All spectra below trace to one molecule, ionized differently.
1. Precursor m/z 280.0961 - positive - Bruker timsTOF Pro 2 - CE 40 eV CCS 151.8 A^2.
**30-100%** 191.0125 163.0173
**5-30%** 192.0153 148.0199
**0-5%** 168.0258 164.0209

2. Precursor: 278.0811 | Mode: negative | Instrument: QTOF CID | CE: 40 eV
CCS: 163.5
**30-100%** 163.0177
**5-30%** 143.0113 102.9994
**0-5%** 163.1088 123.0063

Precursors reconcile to 279.0888 from 280.0961 as [M+H]+; 279.0884 from 278.0811 as [M-H]-.
formula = C12H13F4NO2
fragments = from the [M+H]+ precursor, 191.0125 C8H3F4O+
name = 4-fluoro-N-(1-hydroxybutan-2-yl)-2-(trifluoromethyl)benzamide
smiles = CCC(CO)NC(=O)c1ccc(F)cc1C(F)(F)F
